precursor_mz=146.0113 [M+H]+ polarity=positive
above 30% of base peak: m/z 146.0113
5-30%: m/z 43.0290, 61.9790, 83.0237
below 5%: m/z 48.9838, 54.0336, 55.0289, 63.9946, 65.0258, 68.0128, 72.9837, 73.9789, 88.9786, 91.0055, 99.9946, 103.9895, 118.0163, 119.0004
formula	C4H4ClN3O
groups	aryl chloride
name	3-Amino-6-chloropyridazin-4-ol
smiles	Nc1n[nH]c(Cl)cc1=O
instrument	Orbitrap ID-X
collision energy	merged NCE 20/45/60
